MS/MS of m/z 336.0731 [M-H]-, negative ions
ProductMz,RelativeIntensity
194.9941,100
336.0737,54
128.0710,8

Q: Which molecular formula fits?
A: C13H15ClF3N3O2
Q: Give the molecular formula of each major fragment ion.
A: 194.9941 C6H3ClF3N2-, 128.0710 C6H10NO2-
Q: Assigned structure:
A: O=C(CCNc1ncc(C(F)(F)F)cc1Cl)N1CCOCC1
Q: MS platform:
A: Bruker timsTOF Pro 2
Q: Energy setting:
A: 20 eV
Q: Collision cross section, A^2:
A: 168.4
